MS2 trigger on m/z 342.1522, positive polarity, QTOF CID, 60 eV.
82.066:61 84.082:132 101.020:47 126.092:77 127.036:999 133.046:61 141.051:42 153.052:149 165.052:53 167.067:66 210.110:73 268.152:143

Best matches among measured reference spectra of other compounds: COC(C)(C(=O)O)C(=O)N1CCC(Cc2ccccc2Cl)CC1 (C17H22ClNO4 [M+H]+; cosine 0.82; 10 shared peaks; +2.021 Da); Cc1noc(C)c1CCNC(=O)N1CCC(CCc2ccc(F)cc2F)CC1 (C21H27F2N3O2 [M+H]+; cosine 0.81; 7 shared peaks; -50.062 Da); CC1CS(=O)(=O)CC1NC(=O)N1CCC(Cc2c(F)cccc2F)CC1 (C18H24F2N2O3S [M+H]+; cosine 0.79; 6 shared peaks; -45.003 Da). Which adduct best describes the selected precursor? [M+H]+. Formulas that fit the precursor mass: C12H19N7O5 (+0.5 ppm), C17H21F2NO4 (+3.1 ppm), C17H25Cl2N3 (+6.9 ppm), C18H22F3NS (+7.1 ppm); 49 CHNOPSFCl formulas within 10 ppm. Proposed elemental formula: C17H21F2NO4. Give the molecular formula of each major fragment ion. 268.152 C15H20F2NO+; 210.110 C12H14F2N+; 167.067 C10H9F2+; 153.052 C9H7F2+; 127.036 C7H5F2+; 126.092 C7H12NO+; 84.082 C5H10N+; 82.066 C5H8N+. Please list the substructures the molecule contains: carboxylic acid, amide, methoxy, benzene ring, piperidine, aryl fluoride. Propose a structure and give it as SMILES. COC(C)(C(=O)O)C(=O)N1CCC(Cc2ccc(F)c(F)c2)CC1.
